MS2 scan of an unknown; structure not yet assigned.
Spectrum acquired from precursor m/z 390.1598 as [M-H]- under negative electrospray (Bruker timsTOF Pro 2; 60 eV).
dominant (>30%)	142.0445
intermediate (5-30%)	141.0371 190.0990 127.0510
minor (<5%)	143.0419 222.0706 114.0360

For [M-H]- the neutral molecule weighs 390.1598 + 1.0073 = 391.1671.
With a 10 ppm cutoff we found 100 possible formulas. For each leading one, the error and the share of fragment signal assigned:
C13H26ClN9OS +0.3 ppm, 100%
C16H27FN3O5P -0.4 ppm, 100%
C12H26N9O2PS +0.8 ppm, 100%
C15H23F2N5O5 +0.9 ppm, 100%
C18H25N5O3S -1.9 ppm, 100%
No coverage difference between C18H25N5O3S and C15H23F2N5O5 was observed; formula = C18H25N5O3S (-1.9 ppm, RDBE 9).
Assign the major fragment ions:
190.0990 C10H12N3O-, loss of C8H12N2O2S
142.0445 C5H8N3S-, loss of C13H16N2O3
141.0371 C7H9OS-, loss of C11H15N5O2
127.0510 C5H7N2O2-, loss of C13H17N3OS
Pieces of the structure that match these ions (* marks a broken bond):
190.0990 *c1nnc(C(C)C)n1Cc1ccco1
142.0445 *Sc1nnc(C(C)C)n1*
127.0510 *N1C(=O)NC(C)(C)C1=O
Annotation: n1nc(SCCCN2C(=O)NC(C)(C)C2=O)n(Cc2ccco2)c1C(C)C, C18H25N5O3S
